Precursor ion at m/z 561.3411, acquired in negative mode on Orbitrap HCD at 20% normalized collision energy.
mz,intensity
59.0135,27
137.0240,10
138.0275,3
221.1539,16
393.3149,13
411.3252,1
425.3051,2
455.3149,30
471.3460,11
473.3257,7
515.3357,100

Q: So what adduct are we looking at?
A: [M+HCOO]-
Q: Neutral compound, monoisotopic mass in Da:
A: 516.3451
Q: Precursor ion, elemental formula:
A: C32H49O8-
Q: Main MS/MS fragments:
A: 515.3357 C31H47O6-; 455.3149 C29H43O4-; 59.0135 C2H3O2-
Q: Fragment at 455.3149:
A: C29H43O4-
Q: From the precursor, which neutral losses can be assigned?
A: CH2O2 (formic acid from the adduct) to 515.3357
Q: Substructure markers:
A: 59.0135 = acetate or sugar cross-ring ion
Q: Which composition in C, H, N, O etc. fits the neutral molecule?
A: C31H48O6
Q: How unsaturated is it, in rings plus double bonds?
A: 8
Q: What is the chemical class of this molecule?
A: Steroid esters
Q: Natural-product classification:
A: Terpenoids; Triterpenoids
Q: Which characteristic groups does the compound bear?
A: carboxylic acid; ester; alcohol; steroid-type tetracycle; prenyl
Q: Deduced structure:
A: CC(=O)OC1CC2(C)C(CC(O)C3C4(C)CCC(O)C(C)C4CCC32C)C1=C(CCC=C(C)C)C(=O)O
Q: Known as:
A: fusidic acid
